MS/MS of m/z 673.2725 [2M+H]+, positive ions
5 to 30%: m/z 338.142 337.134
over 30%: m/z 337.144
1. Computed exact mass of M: 336.1335
2. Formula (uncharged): C17H16N6O2
3. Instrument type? Bruker timsTOF Pro 2
4. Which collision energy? 40 eV
5. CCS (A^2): 238.6
